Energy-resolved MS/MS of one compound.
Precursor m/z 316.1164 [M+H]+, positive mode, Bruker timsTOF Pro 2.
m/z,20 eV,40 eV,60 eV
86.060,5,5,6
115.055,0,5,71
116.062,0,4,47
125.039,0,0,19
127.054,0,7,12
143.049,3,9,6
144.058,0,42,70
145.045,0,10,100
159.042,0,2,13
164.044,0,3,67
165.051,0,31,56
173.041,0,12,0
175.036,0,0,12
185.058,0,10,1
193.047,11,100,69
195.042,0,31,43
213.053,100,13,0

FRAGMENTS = 213.053 C11H8F3O+; 195.042 C11H6F3+; 185.058 C10H8F3+; 165.051 C10H7F2+; 159.042 C8H6F3+; 127.054 C10H7+; 125.039 C10H5+; 116.062 C9H8+
FORMULA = C15H16F3NO3
SMILES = O=C(O)CCCNC(=O)C1CC1c1ccccc1C(F)(F)F
